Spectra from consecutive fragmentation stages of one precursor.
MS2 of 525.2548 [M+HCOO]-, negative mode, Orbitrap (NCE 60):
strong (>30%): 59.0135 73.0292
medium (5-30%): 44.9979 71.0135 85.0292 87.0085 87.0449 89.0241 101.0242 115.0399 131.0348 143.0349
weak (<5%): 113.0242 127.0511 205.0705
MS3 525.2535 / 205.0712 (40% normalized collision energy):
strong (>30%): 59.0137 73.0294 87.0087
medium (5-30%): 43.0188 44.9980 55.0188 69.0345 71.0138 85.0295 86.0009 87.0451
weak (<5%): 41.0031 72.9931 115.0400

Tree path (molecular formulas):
C23H41O13-, minus C15H28O7 gives C8H13O6-
{"formula": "C22H40O11", "class": "Fatty Acyls / Fatty acyl glycosides", "smiles": "CC(=CCCC(C)(C)O)CCOC1OC(COC2OC(C)C(O)C(O)C2O)C(O)C(O)C1O"}
